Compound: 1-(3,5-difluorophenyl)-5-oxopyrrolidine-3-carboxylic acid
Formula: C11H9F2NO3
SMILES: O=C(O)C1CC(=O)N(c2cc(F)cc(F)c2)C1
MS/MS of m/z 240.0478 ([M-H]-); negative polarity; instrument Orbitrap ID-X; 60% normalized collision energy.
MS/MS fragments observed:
- major (30-100%): 128.031
- moderate (5-30%): 99.008; 55.019; 154.011; 108.025; 41.998; 88.019; 67.019; 134.005
- minor (0-5%): 113.998
